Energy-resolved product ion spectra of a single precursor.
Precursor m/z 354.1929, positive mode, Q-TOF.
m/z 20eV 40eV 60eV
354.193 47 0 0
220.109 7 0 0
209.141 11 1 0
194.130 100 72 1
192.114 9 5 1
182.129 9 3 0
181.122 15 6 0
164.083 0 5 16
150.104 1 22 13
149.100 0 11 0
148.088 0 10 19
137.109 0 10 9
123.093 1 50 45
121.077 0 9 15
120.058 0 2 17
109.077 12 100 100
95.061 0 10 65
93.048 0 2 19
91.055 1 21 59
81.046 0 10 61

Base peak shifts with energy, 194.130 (C10H16N3O+) first, then 109.077 (C6H9N2+) at the top of the ramp.
- Which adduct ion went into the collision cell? [M+H]+
- Anyone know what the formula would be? C19H23N5O2
- What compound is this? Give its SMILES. CCn1cc(C2CN(Cc3nc(Cc4ccccc4)no3)CCO2)cn1
